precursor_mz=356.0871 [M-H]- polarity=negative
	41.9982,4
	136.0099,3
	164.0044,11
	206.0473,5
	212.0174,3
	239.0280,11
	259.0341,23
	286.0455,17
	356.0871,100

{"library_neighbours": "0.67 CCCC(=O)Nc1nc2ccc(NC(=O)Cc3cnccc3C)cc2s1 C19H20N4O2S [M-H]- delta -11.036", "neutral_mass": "357.0947", "candidate_formulas": "C18H16FN3O2S (-1.0 ppm), C9H18F2N7O2PS (-1.3 ppm), C13H17ClFN7S (+1.4 ppm), C12H21ClF5NOS (-2.5 ppm), C13H19F3NO5P (-2.6 ppm); 53 CHNOPSFCl formulas within 5 ppm", "formula": "C18H16FN3O2S", "precursor_ion": "C18H15FN3O2S-", "smiles": "CCCC(=O)Nc1nc2ccc(NC(=O)c3ccccc3F)cc2s1", "instrument": "Orbitrap ID-X", "collision_energy": "stepped or merged NCE 20/60"}
